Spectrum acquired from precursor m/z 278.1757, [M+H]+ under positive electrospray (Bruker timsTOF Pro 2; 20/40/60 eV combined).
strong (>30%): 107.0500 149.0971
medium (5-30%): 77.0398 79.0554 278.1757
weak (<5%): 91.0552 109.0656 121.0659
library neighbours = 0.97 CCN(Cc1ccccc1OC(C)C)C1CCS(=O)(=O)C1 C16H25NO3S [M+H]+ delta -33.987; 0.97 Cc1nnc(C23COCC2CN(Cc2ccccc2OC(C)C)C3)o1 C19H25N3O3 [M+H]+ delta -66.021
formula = C16H23NO3
diagnostic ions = 91.0552 = benzyl/tropylium, 77.0398 = phenyl
groups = carboxylic acid, tertiary amine, benzene ring, pyrrolidine
smiles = CC(C)Oc1ccccc1CN1CC(C)C(C(=O)O)C1
